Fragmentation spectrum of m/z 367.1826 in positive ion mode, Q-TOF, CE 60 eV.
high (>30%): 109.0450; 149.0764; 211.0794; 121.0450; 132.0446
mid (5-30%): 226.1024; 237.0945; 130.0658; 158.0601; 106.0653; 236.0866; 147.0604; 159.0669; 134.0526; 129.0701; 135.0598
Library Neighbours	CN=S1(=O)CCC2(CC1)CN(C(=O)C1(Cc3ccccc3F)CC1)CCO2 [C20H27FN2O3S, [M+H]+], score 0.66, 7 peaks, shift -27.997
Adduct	[M+H]+
Formula	C22H23FN2O2
Fragments	211.0794 C14H10FN+; 149.0764 C10H10F+; 109.0450 C7H6F+
Smiles	O=C1CCCN1Cc1cccc(NC(=O)C2(c3cccc(F)c3)CCC2)c1
